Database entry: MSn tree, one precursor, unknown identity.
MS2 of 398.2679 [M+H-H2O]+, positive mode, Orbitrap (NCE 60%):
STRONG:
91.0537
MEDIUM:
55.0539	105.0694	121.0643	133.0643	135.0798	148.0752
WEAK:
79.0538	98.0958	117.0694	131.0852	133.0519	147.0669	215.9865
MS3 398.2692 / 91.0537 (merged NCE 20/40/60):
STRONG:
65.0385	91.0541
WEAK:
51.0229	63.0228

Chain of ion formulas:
C25H36NO3+, minus C18H29NO3 gives C7H7+
formula	C25H37NO4
name	salmeterol
smiles	OCc1cc(C(O)CNCCCCCCOCCCCc2ccccc2)ccc1O
